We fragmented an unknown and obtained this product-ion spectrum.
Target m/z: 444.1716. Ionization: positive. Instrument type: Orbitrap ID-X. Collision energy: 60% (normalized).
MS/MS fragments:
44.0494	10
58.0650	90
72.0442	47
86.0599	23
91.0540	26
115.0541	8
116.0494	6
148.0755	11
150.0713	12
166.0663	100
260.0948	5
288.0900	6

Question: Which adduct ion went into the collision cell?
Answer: [M+H]+
Question: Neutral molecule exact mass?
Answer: 443.1657
Question: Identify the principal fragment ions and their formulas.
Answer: 91.0540 C7H7+; 72.0442 C3H6NO+; 58.0650 C3H8N+
Question: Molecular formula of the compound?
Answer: C23H23F2N3O4
Question: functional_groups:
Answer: amide, methoxy, benzene ring
Question: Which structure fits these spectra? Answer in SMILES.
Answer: C(F)(F)(c1nc(C2(c3cccc(OC)c3)CC2)no1)c1ccccc1OCC(=O)N(C)C
